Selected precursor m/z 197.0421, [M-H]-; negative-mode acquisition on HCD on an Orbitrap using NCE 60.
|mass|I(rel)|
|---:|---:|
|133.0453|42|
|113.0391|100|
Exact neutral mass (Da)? 198.0492. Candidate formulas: C10H8F2O2 (+0.7 ppm), C5H14N2O2S2 (-1.5 ppm), C13H10S (-4.8 ppm). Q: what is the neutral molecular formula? C10H8F2O2. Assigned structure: O=C(O)C1CC1c1cccc(F)c1F.
